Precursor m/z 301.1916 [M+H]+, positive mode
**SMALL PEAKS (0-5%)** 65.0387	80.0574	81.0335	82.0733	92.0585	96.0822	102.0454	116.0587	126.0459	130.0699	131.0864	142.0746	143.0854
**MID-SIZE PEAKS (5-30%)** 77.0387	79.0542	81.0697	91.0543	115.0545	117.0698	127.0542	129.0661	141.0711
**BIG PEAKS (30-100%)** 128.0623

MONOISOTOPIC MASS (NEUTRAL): 300.1838. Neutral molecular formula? C18H24N2O2. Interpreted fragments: 128.0623 C10H8+; 115.0545 C9H7+; 81.0697 C6H9+. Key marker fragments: 91.0543 = benzyl/tropylium, 77.0387 = phenyl. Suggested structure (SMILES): O=C(NCC1CCOC1c1ccccc1)NC1CC=CCC1. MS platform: Bruker timsTOF Pro 2. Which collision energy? 60 eV. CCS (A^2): 176.3.
